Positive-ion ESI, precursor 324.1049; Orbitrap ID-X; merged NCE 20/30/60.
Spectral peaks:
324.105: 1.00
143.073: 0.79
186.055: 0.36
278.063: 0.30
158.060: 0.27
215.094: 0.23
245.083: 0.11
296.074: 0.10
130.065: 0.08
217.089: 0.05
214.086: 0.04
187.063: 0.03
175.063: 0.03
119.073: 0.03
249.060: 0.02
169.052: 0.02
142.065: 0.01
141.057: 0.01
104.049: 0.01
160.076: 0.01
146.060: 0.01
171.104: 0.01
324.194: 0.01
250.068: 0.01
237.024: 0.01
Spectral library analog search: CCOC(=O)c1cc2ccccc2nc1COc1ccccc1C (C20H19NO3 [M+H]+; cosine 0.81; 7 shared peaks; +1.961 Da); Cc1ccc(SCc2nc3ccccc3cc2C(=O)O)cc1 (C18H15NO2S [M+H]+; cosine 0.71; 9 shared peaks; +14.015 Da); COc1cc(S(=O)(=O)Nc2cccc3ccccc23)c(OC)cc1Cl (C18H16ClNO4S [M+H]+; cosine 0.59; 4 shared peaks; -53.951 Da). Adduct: [M+H]+. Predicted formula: C19H17NO2S. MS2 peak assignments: 278.063 C17H12NOS+; 186.055 C11H8NO2+; 143.073 C10H9N+. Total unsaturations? 12. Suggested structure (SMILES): CCOC(=O)c1cc2ccccc2nc1CSc1ccccc1.
